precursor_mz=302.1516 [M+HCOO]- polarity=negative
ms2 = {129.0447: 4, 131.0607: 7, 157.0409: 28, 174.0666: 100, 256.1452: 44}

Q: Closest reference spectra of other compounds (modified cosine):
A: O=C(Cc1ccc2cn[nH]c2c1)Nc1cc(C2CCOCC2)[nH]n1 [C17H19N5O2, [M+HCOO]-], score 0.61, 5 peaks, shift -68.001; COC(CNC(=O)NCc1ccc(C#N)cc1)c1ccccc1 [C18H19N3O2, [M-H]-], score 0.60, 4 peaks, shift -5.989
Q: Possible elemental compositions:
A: C15H19N3O (+2.3 ppm), C9H21F2N3O3 (-6.6 ppm), C10H19F4N3 (+7.3 ppm); 8 CHNOPSFCl formulas within 10 ppm
Q: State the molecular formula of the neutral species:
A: C15H19N3O
Q: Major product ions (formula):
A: 256.1452 C15H18N3O-, 174.0666 C9H8N3O-, 157.0409 C9H5N2O-, 131.0607 C8H7N2-, 129.0447 C8H5N2-
Q: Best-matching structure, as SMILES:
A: C=CCC(CC)NC(=O)NCc1cccc(C#N)c1
Q: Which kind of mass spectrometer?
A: Bruker timsTOF Pro 2
Q: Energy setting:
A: 20 eV
Q: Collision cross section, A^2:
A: 175.7
